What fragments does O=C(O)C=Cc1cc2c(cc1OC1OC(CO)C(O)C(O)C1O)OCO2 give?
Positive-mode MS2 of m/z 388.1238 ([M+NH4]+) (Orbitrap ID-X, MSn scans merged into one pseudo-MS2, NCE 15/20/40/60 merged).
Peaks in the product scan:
#1 133.0285 | 999
#2 191.0342 | 772
#3 209.0448 | 481
#4 163.0392 | 471
#5 77.0386 | 369
#6 51.0230 | 367
#7 105.0335 | 281
#8 135.0442 | 201
#9 167.0342 | 39
#10 95.0492 | 39
#11 79.0543 | 36
